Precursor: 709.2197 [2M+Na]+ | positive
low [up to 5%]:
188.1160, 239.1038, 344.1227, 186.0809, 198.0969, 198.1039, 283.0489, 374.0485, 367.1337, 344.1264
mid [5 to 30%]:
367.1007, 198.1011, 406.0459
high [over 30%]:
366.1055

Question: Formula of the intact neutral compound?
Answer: C18H18FN3OS
Question: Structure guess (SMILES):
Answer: CCn1c(CNC(=O)CSc2ccc(F)cc2)nc2ccccc21
Question: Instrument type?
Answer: Bruker timsTOF Pro 2
Question: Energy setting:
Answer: 60 eV
Question: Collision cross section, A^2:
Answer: 249.2
